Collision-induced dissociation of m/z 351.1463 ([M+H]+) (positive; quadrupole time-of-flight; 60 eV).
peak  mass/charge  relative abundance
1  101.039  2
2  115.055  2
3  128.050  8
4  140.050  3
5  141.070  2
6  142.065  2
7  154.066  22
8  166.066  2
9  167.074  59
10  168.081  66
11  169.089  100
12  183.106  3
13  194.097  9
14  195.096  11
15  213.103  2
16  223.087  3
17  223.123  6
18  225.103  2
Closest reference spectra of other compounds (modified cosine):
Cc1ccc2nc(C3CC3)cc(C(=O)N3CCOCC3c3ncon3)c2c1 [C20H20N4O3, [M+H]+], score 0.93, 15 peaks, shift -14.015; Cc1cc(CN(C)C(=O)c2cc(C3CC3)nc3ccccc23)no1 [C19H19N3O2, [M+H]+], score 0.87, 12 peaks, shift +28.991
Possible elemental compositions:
C13H24Cl2N6O (+0.5 ppm), C14H21F3N4OS (+0.6 ppm), C19H18N4O3 (+3.2 ppm), C16H19F5N2O (-7.8 ppm), C13H23FN4O4S (-9.7 ppm); 71 CHNOPSFCl formulas within 10 ppm
Molecular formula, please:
C19H18N4O3
Identify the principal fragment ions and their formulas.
223.123 C15H15N2+; 169.089 C12H11N+; 168.081 C12H10N+; 167.074 C12H9N+; 154.066 C11H8N+; 128.050 C9H6N+
SMILES:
c1cccc2c(C(=O)N3CCOCC3c3ncon3)cc(C3CC3)nc12
Name:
2-cyclopropyl-4-[3-(1,2,4-oxadiazol-3-yl)morpholine-4-carbonyl]quinoline
